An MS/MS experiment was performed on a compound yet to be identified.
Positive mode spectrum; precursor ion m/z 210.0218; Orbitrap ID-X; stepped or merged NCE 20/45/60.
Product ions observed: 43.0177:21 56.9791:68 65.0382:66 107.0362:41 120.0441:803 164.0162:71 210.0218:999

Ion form [M+H]+; neutral M computed as 210.0218 - 1.0073 = 209.0145.
4 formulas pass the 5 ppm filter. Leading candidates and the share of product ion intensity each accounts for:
C7H9F2NS2 +0.4 ppm, 12%
C9H7NO3S -0.7 ppm, 100%
C7HF2N5O -1.9 ppm, 0%
C6H5F2NO5 +4.5 ppm, 12%
Peak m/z 164.0162 is consistent with C8H6NOS+, a subformula of C9H7NO3S but not of C7H9F2NS2.
Best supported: C9H7NO3S, mass error -0.7 ppm, RDBE 7.
Interpreting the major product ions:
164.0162 C8H6NOS+, loss of formic acid (or H2O + CO) (CH2O2)
65.0382 C5H5+, loss of C4H3NO3S
So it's Cc1ccc(-c2nc(C(=O)O)cs2)o1, which fits C9H7NO3S.
